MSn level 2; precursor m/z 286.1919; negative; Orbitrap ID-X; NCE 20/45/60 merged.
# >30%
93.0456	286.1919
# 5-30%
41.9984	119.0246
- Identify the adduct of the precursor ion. [M-H]-
- what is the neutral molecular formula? C17H25N3O
- Give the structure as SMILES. C(=O)(Nc1ccncc1)N1CCCC1CC1CCCCC1
